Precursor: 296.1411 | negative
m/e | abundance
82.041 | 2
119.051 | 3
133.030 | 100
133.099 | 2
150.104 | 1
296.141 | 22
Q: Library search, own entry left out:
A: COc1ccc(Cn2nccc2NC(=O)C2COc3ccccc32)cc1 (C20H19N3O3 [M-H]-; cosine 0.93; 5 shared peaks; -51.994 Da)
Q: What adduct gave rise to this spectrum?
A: [M-H]-
Q: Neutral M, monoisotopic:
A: 297.1477
Q: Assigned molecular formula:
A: C17H19N3O2
Q: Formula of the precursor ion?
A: C17H18N3O2-
Q: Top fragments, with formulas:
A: 133.030 C8H5O2-
Q: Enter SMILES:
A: CC(C1CC1)n1nccc1NC(=O)C1COc2ccccc21
Q: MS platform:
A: Bruker timsTOF Pro 2
Q: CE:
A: 20 eV
Q: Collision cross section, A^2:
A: 172.0
